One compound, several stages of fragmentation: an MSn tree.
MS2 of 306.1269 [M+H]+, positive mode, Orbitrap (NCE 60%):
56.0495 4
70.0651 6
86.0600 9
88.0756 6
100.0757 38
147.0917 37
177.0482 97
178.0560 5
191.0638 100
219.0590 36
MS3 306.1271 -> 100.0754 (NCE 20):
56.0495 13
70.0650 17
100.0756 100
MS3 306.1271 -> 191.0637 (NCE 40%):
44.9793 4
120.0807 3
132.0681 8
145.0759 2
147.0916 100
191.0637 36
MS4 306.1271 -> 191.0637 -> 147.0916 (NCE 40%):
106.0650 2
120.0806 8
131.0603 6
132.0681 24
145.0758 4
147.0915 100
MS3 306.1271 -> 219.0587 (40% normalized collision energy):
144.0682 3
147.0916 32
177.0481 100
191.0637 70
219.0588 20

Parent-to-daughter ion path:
C15H20N3O2S+ -(C10H10N2OS)-> C5H10NO+
C15H20N3O2S+ -(C5H9NO2)-> C10H11N2S+ -(CS)-> C9H11N2+
C15H20N3O2S+ -(C4H9NO)-> C11H11N2OS+
1. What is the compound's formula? C15H19N3O2S
2. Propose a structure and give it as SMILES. Cc1ccc2[nH]c(SCC(=O)N3CCOCC3)nc2c1C
